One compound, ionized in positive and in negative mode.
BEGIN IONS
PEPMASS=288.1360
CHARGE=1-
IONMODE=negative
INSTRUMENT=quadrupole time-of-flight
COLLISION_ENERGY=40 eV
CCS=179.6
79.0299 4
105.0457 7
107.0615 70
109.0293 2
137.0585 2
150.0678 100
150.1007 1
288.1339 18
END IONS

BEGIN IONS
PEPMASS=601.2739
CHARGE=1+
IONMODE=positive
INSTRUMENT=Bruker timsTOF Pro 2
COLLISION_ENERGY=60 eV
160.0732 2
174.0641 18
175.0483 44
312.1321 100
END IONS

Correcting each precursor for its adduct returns 289.1433 from 288.1360 as [M-H]-, 289.1423 from 601.2739 as [2M+Na]+.
Q: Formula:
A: C15H19N3O3
Q: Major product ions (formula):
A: from the [M-H]- precursor, 150.0678 C7H8N3O-, 107.0615 C6H7N2-, 105.0457 C6H5N2-, 79.0299 C4H3N2-
Q: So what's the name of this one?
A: rac-(1R,2S,3R,4S)-3-{4H,5H,6H-pyrrolo[1,2-b]pyrazole-2-amido}bicyclo[2.2.1]heptane-2-carboxylic acid
Q: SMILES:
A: O=C(NC1C2CCC(C2)C1C(=O)O)c1cc2n(n1)CCC2
